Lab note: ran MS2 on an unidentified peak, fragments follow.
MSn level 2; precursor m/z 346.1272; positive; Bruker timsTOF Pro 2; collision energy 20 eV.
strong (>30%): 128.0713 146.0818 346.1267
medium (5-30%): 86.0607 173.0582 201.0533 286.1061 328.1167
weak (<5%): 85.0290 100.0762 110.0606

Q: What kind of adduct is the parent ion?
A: [M+H]+
Q: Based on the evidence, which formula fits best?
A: C16H18F3NO4
Q: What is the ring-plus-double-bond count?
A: 7
Q: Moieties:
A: carboxylic acid; amide; benzene ring; morpholine; trifluoromethyl
Q: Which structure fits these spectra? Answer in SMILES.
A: N1(C(=O)CCc2ccc(C(F)(F)F)cc2)CCOC(CC(=O)O)C1
Q: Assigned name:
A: 2-(4-{3-[4-(trifluoromethyl)phenyl]propanoyl}morpholin-2-yl)acetic acid
